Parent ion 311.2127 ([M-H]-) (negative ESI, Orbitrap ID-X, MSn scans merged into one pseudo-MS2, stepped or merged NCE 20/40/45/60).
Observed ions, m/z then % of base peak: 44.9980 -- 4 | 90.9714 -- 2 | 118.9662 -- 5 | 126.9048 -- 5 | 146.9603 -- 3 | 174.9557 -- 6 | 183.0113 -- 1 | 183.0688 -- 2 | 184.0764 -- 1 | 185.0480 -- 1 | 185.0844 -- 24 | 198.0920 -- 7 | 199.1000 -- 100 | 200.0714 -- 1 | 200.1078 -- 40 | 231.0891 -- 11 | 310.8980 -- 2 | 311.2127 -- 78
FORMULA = C20H28N2O
GROUPS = tertiary amine; benzene ring; pyridine; piperidine
SMILES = CCc1ccc2[nH]c(C)c(CN3CCCCC3CC)c(=O)c2c1
NAME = 6-ethyl-3-[(2-ethyl-1-piperidinyl)methyl]-2-methyl-4-quinolinol
